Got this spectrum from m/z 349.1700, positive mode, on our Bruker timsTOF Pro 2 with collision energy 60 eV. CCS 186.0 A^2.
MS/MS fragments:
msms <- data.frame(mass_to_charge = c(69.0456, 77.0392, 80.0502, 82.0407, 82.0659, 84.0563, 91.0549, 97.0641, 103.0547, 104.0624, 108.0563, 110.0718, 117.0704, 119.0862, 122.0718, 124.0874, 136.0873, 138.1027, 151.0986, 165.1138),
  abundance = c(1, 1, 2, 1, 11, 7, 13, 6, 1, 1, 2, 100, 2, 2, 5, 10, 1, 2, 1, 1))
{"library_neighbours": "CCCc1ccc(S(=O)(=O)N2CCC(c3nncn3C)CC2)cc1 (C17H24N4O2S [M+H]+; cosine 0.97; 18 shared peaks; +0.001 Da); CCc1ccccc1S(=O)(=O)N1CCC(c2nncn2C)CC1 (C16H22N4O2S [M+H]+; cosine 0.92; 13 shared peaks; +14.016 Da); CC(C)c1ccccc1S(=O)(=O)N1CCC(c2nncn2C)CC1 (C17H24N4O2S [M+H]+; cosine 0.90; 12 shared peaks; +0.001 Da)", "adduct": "[M+H]+", "formula": "C17H24N4O2S", "fragments": "124.0874 C6H10N3+; 122.0718 C6H8N3+; 110.0718 C5H8N3+; 91.0549 C7H7+; 84.0563 C3H6N3+; 82.0659 C5H8N+", "diagnostic_ions": "91.0549 = benzyl/tropylium", "smiles": "CC(C)c1cccc(S(=O)(=O)N2CCC(c3nncn3C)CC2)c1", "name": "4-(4-methyl-4H-1,2,4-triazol-3-yl)-1-[3-(propan-2-yl)benzenesulfonyl]piperidine"}
